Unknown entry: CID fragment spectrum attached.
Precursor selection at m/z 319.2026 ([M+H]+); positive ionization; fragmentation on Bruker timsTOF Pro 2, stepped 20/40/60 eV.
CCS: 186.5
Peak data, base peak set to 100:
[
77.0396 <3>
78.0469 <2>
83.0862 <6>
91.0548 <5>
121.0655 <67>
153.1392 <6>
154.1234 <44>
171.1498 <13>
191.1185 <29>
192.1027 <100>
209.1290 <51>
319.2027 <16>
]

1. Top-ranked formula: C18H26N2O3
2. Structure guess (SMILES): COc1ccc(CC(=O)NCCNC(=O)CC2CCCC2)cc1
